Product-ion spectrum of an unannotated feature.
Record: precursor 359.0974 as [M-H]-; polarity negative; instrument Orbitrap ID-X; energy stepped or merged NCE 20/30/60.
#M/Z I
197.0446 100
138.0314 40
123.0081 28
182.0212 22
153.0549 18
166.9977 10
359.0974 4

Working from [M-H]-: M = 359.0974 + 1.0073 = 360.1047 Da.
Considering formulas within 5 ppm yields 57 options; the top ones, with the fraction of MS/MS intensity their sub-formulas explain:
C14H15F3N4O4 +0.4 ppm, 96%
C16H21FO6S +1.1 ppm, 100%
C14H23F3O3S2 +1.7 ppm, 87%
C15H20O10 -2.7 ppm, 100%
C10H17N8O5P -3.5 ppm, 100%
Result: C15H20O10 (-2.7 ppm, RDBE 6). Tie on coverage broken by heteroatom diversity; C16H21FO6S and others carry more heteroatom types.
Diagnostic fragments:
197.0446 C9H9O5-, loss of an anhydrohexose (C6H10O5)
182.0212 C8H6O5-, loss of C7H13O5
153.0549 C8H9O3-, loss of C7H10O7
138.0314 C7H6O3-, loss of C8H13O7
123.0081 C6H3O3-, loss of C9H16O7
Proposed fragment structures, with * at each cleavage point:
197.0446 *Oc1c(OC)cc(C(=O)O)cc1OC
153.0549 *Oc1c(OC)cc(*)cc1OC
Assigned: Glucosyringic acid / C15H20O10 / C1(O)C(CO)OC(Oc2c(OC)cc(C(=O)O)cc2OC)C(O)C1O
